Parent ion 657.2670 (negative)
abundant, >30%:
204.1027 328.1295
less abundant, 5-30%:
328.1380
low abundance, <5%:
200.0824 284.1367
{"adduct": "[2M-H]-", "formula": "C17H19N3O4", "fragments": "328.1295 C17H18N3O4-; 204.1027 C12H14NO2-; 200.0824 C11H10N3O-", "smiles": "O=C(O)Cn1ccc(NC(=O)c2ccc(OC3CCCC3)cc2)n1", "instrument": "Bruker timsTOF Pro 2", "collision_energy": "40 eV", "ccs": "256.5"}
